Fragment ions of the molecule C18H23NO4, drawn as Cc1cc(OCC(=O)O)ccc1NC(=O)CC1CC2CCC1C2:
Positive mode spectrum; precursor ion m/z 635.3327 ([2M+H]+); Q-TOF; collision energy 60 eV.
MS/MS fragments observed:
{mz 95.0859 | y 8 | id C7H11+; mz 108.0816 | y 5 | id C7H10N+; mz 109.1020 | y 4 | id C8H13+; mz 119.0855 | y 2 | id C9H11+; mz 123.0690 | y 2 | id C7H9NO+; mz 136.0760 | y 27 | id C8H10NO+; mz 180.0660 | y 5 | id C9H10NO3+; mz 182.0814 | y 5 | id C9H12NO3+; mz 272.1634 | y 3; mz 318.1709 | y 100 | id C18H24NO4+}
